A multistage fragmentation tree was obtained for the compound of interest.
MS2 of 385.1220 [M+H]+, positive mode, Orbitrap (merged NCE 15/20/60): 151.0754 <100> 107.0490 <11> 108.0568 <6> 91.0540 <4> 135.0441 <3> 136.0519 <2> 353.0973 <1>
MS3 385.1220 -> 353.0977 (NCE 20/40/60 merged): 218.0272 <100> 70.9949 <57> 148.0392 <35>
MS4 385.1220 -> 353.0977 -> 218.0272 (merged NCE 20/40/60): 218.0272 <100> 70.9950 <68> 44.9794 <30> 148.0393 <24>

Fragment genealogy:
C20H21N2O4S+ -(CH4O)-> C19H17N2O3S+ -(C8H9NO)-> C11H8NO2S+
{"formula": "C20H20N2O4S", "smiles": "COc1ccc(CNCc2csc(-c3ccc4c(c3)OCO4)n2)cc1OC"}
